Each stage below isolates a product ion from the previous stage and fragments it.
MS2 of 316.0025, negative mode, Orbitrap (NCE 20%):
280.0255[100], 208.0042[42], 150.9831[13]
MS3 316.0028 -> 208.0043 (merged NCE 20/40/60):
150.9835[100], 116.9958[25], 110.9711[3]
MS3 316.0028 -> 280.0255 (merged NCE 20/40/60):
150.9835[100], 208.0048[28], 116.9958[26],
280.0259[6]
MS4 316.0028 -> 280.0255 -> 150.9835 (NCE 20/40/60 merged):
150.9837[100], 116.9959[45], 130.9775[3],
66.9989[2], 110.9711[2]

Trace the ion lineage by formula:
C10H10ClF3NO3S- -(ClFH6O3)-> C10H4F2NS-
C10H10ClF3NO3S- -(ClH)-> C10H9F3NO3S- -(C5H7NO3)-> C5H2F3S-
{"adduct": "[M+Cl]-", "formula": "C10H10F3NO3S", "smiles": "CN(CCC(=O)O)C(=O)c1ccsc1C(F)(F)F"}
